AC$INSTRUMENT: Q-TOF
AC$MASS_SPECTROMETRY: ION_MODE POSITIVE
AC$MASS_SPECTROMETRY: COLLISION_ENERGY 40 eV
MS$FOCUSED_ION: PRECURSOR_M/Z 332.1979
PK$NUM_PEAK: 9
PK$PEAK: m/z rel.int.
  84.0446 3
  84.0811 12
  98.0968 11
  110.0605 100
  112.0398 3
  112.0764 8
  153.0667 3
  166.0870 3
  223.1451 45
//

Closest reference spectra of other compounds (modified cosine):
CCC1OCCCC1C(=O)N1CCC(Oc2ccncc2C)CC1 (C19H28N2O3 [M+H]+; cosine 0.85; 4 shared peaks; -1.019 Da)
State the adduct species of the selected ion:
[M+H]+
What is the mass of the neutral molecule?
331.1896
Formula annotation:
C18H25N3O3
What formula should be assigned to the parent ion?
C18H26N3O3+
Which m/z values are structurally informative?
84.0811 = tetrahydropyridinium (piperidine type)
Detected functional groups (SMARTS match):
amide; lactam; pyridine; piperidine
Resolved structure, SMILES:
CCN1CC(C(=O)N2CCC(Oc3ccncc3C)CC2)CC1=O
